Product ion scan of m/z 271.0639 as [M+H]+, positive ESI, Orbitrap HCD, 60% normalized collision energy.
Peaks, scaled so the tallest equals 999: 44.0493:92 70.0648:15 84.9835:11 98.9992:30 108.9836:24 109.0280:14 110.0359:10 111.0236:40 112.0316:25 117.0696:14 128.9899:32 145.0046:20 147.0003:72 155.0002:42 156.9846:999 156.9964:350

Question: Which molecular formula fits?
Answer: C12H12ClFN2O2
Question: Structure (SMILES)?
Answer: O=C1CN(C(=O)c2cccc(F)c2Cl)CCCN1
